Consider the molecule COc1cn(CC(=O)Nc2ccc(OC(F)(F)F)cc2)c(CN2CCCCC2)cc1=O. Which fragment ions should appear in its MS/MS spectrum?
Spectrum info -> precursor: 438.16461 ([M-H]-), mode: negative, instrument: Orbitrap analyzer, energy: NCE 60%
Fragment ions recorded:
206.10493 / 100 (C11H14N2O2-)
162.01867 / 61 (C8H4NO3-)
246.09978 / 50 (C13H14N2O3-)
221.12834 / 31 (C12H17N2O2-)
84.98998 / 27 (CF3O-)
122.02405 / 24 (C6H4NO2-)
176.03185 / 15
138.05526 / 11 (C7H8NO2-)
